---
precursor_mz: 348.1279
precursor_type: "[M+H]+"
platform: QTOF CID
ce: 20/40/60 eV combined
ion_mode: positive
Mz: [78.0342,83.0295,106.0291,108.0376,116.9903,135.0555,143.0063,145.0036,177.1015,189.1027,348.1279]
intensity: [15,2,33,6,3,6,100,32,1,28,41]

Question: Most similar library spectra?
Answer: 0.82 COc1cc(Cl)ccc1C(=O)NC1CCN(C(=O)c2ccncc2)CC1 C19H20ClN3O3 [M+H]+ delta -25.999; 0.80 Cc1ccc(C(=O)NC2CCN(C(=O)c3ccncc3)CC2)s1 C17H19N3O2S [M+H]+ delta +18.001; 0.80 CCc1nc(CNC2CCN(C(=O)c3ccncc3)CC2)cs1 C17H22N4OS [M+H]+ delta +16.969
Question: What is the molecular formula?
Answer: C18H19ClFN3O
Question: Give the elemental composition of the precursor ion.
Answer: C18H20ClFN3O+
Question: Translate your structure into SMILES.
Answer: O=C(c1ccncc1)N1CCC(NCc2ccc(Cl)c(F)c2)CC1
